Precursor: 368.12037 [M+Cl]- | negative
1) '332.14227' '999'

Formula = C17H23N3O2S
Precursor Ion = C17H23ClN3O2S-
Smiles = COc1ccc(-c2cnc(SCCNC(=O)C(C)(C)C)[nH]2)cc1
Instrument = Orbitrap ID-X
Collision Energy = NCE 15
